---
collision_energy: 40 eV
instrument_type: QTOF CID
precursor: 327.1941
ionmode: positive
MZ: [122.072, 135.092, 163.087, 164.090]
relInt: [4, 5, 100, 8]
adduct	[M+H]+
neutral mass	326.1855
formula	C17H22N6O
smiles	Cc1cc(C)c(NC(=O)N2CCN(c3ncccn3)CC2)c(C)n1
name	4-(pyrimidin-2-yl)-N-(2,4,6-trimethylpyridin-3-yl)piperazine-1-carboxamide
